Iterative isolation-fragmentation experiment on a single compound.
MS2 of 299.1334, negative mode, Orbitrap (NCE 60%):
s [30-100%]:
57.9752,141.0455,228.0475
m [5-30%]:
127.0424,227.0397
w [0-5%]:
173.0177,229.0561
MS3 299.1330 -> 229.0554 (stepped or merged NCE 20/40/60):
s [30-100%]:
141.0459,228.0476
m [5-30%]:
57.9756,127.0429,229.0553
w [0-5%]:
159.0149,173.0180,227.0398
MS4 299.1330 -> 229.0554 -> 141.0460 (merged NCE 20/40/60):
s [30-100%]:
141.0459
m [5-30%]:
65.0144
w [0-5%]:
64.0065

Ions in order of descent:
C16H19N4S- -(C5H10)-> C11H9N4S-
adduct: [M-H]-
formula: C16H20N4S
smiles: CC(C)CCSc1nnc(-c2c[nH]c3ccccc23)n1C
